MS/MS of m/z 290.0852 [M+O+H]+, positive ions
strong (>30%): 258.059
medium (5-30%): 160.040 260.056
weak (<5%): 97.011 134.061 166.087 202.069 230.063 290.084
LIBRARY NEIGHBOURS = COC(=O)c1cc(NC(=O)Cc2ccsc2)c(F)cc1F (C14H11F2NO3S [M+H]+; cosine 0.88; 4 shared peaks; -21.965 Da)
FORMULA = C12H16FNO3S
SMILES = CCCS(=O)(=O)CC(=O)Nc1cccc(F)c1C
NAME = N-(3-fluoro-2-methylphenyl)-2-(propane-1-sulfonyl)acetamide
INSTRUMENT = Bruker timsTOF Pro 2
COLLISION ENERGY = 20 eV
CCS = 168.0
